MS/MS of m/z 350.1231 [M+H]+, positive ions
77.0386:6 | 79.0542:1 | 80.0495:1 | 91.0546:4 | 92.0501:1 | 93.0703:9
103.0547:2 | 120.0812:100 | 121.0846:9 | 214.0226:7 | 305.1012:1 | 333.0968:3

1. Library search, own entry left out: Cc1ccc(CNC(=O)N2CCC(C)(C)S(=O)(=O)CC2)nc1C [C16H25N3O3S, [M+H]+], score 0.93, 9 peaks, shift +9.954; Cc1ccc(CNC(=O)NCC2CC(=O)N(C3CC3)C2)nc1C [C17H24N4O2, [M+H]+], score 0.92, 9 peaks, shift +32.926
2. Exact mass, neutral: 349.1150
3. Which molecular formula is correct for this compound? C16H14F3N5O
4. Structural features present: amide, pyridine, pyrazole, pyrimidine, trifluoromethyl
5. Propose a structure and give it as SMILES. c1nc(CNC(=O)c2cc3nccc(C(F)(F)F)n3n2)c(C)cc1C
6. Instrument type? Bruker timsTOF Pro 2
7. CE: 40 eV
8. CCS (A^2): 180.1
